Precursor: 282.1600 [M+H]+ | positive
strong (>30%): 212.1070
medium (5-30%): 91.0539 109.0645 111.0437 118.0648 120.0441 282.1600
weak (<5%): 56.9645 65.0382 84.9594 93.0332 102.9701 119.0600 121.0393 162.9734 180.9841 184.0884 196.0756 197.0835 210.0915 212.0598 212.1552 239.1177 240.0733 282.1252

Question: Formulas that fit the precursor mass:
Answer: C17H19N3O (-0.3 ppm), C9H21ClFN7 (-1.3 ppm), C12H19F4N3 (+4.3 ppm), C14H20FN3O2 (-4.4 ppm); 6 CHNOPSFCl formulas within 5 ppm
Question: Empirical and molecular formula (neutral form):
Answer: C17H19N3O
Question: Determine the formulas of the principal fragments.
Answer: 212.1070 C14H14NO+, 120.0441 C7H6NO+, 118.0648 C8H8N+
Question: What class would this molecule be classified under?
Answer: Organic nitrogen compounds > Organonitrogen compounds > Amines
Question: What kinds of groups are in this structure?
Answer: phenol, aniline nitrogen, benzene ring
Question: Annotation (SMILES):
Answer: Cc1ccc(N(CC2=NCCN2)c2cccc(O)c2)cc1
Question: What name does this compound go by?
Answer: phentolamine
Question: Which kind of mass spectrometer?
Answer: Orbitrap ID-X
Question: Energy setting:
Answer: stepped or merged NCE 20/30/60
